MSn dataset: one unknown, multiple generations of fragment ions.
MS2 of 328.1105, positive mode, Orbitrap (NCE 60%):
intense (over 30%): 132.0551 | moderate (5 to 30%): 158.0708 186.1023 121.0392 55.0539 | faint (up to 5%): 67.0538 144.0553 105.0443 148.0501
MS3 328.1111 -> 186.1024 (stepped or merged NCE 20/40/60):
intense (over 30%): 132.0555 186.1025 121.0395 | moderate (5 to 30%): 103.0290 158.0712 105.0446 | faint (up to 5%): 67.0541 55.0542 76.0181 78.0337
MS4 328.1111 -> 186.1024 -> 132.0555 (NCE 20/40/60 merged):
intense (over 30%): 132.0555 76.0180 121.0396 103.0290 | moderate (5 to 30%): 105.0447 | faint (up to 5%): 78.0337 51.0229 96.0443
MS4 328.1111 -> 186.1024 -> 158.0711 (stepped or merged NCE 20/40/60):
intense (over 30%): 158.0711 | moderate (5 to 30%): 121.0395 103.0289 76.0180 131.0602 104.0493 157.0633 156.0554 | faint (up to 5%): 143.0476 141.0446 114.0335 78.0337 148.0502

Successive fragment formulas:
C17H18N3O2S+ -(C6H6O2S)-> C11H12N3+ -(C4H6)-> C7H6N3+
C17H18N3O2S+ -(C6H6O2S)-> C11H12N3+ -(C2H4)-> C9H8N3+
Precursor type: [M+H]+. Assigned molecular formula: C17H17N3O2S. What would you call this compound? 6-[4-(Benzenesulfonyl)piperidin-1-yl]pyridine-2-carbonitrile. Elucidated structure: N#Cc1cccc(N2CCC(S(=O)(=O)c3ccccc3)CC2)n1.
